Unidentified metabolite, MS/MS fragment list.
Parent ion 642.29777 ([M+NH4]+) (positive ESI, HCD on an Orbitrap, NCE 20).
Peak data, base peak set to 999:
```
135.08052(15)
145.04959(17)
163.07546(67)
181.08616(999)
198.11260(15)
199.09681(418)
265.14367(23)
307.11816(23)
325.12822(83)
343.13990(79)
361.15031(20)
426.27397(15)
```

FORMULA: C27H44O16
NAME: Kanokoside D
SMILES: CC(C)CC(=O)OC1OC=C(COC2OC(COC3OC(CO)C(O)C(O)C3O)C(O)C(O)C2O)C2CC(O)C(CO)C12
